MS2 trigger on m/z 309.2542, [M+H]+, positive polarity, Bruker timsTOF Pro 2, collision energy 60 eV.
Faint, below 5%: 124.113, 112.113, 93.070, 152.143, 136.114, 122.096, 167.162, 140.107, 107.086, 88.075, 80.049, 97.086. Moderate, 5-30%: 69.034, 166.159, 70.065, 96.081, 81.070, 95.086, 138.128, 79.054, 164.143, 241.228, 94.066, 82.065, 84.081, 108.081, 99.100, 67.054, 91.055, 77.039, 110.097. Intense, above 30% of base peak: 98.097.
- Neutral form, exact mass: 308.2464
- Annotated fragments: 166.159 C11H20N+; 98.097 C6H12N+; 69.034 C4H5O+
- Empirical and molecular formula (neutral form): C18H32N2O2
- Total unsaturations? 4
- Structure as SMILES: O=C(C1CC1)N1CCCCCC1C1CCN(CCCO)CC1
